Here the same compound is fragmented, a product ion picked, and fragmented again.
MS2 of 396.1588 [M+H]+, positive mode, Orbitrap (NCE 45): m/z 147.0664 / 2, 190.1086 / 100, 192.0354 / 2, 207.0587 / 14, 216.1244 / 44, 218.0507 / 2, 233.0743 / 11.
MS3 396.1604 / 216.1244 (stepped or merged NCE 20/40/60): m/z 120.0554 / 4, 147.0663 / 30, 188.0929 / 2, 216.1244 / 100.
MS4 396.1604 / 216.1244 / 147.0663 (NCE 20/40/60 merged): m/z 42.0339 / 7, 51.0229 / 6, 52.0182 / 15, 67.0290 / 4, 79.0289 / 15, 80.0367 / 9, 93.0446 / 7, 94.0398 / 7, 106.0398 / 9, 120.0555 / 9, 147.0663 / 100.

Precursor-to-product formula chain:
C19H22N7OS+, minus C8H8N2OS gives C11H14N5+, minus C4H7N gives C7H7N4+
formula	C19H21N7OS
smiles	COc1cccc2sc(N3CCN(c4nc(C)nc5c4cnn5C)CC3)nc12
